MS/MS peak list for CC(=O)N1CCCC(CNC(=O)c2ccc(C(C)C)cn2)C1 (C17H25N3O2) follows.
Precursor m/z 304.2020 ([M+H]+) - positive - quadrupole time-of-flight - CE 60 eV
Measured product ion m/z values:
mz,intensity
150.0916,10
135.0675,3
120.0814,100
119.0730,5
118.0663,8
107.0862,4
105.0574,5
103.0548,15
98.0968,31
96.0815,5
94.0646,4
93.0703,64
92.0518,14
91.0546,47
81.0703,8
80.0498,9
79.0545,12
77.0390,49
70.0655,5
CCS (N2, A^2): 176.4
